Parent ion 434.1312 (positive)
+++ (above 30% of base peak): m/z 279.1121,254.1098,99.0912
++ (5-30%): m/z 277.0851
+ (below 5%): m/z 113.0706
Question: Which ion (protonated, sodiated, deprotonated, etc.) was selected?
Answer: [M+H]+
Question: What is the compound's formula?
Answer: C19H18ClF2N7O
Question: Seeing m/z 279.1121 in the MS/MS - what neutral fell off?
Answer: C7H3F2NO
Question: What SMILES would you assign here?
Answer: c1ccc(F)c(NC(=O)N2CCN(Cc3nnnn3-c3ccc(Cl)cc3)CC2)c1F
Question: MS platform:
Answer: Orbitrap ID-X
Question: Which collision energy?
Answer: 15% (normalized)
